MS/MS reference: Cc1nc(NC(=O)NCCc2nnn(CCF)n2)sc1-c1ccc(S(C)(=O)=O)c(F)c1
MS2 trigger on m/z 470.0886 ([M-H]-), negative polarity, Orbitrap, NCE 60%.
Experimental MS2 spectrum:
**TALL [>30%]** 78.985; 173.007; 216.979; 218.995; 233.018; 243.990; 253.044; 258.005
**MEDIUM [5-30%]** 41.998; 135.027; 153.017; 284.008
